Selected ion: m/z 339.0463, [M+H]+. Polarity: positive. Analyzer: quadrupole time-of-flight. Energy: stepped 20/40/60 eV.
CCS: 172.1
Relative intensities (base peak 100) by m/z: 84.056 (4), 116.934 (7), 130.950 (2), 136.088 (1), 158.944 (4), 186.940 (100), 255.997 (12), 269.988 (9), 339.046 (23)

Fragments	255.997 C10H11BrNO2+; 186.940 C6H4BrO2+; 158.944 C5H4BrO+; 116.934 C3H2Br+; 84.056 C3H6N3+
Formula	C13H15BrN4O2
Groups	amide, pyrrolidine, furan, aryl bromide
Name	3-[1-(5-bromo-2-methylfuran-3-carbonyl)pyrrolidin-2-yl]-4-methyl-4H-1,2,4-triazole
Smiles	Cc1oc(Br)cc1C(=O)N1CCCC1c1nncn1C
